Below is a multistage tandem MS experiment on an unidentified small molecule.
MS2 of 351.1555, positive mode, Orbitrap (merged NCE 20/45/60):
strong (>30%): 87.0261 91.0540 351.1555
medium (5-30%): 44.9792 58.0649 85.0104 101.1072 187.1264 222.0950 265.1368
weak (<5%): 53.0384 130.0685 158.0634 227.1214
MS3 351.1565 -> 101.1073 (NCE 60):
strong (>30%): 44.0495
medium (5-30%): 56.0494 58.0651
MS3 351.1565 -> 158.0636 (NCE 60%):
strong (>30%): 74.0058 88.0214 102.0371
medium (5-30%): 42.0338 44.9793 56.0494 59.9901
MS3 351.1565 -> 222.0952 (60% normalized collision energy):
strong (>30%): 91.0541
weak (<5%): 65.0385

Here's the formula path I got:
C18H27N2OS2+ -(C13H14OS2)-> C5H13N2+
C18H27N2OS2+ -(C11H15NS)-> C7H12NOS+
C18H27N2OS2+ -(C6H11NS)-> C12H16NOS+
{"adduct": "[M+H]+", "formula": "C18H26N2OS2", "smiles": "c1cccc(CSCC(=O)N2CCCN(C3CCSC3)CC2)c1"}
